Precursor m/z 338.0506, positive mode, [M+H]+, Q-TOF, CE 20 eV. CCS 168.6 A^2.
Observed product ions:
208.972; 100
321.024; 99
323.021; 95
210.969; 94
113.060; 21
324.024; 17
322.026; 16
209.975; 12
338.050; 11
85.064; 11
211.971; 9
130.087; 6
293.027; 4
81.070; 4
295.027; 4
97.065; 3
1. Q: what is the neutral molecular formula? C14H16BrN3O2
2. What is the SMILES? N#Cc1cc(Br)ccc1NCC1(C(N)=O)CCOCC1
